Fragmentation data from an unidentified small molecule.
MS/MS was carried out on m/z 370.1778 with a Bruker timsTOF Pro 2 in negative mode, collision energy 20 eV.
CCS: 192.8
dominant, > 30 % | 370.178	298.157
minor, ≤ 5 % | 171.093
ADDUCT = [M-H]-
FRAGMENTS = 298.157 C17H20N3O2-, 171.093 C11H11N2-
FORMULA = C20H25N3O4
SMILES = Cc1c(C(=O)N(CCC(=O)O)C2CCOCC2)cnn1Cc1ccccc1
